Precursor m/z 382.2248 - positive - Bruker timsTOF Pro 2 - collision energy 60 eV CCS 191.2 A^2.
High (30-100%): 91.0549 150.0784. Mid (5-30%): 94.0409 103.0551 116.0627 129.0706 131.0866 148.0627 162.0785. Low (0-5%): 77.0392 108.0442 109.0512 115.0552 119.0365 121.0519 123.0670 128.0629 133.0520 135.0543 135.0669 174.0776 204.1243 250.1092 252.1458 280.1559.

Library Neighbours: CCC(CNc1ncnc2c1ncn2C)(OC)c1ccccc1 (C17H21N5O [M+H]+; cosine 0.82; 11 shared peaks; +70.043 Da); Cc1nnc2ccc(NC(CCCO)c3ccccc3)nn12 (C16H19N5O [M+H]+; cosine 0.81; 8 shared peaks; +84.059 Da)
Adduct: [M+H]+
Neutral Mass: 381.2165
Formula: C21H27N5O2
Fragments: 162.0785 C7H8N5+, 150.0784 C6H8N5+, 148.0627 C6H6N5+, 131.0866 C10H11+, 129.0706 C10H9+, 116.0627 C9H8+, 103.0551 C8H7+, 91.0549 C7H7+
Rdbe: 11
Smiles: CN(CC1(c2ccccc2)CC1)c1ncnc2c1ncn2CC(C)(CO)CO
